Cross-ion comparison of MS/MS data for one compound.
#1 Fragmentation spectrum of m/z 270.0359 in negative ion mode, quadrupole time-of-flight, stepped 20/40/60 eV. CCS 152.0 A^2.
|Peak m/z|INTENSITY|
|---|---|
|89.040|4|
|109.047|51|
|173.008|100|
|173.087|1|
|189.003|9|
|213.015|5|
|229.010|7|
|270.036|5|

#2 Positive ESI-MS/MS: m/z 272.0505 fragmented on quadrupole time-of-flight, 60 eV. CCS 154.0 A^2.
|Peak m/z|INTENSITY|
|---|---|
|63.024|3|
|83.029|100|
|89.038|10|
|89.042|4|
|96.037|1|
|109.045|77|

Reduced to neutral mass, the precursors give 271.0432 from 270.0359 as [M-H]-, 271.0432 from 272.0505 as [M+H]+.
{"formula": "C10H10FN3O3S", "fragments": "from the [M-H]- precursor, 173.008 C7H6FO2S-, 109.047 C7H6F-, 89.040 C7H5-", "smiles": "Cc1cc(F)ccc1S(=O)(=O)Nc1nonc1C"}
